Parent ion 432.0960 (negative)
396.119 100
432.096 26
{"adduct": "[M+Cl]-", "formula": "C18H21F2N3O3S", "smiles": "CC(C)CN1CCn2cc(S(=O)(=O)NCc3ccc(F)cc3F)cc2C1=O", "instrument": "Orbitrap ID-X", "collision_energy": "NCE 15"}
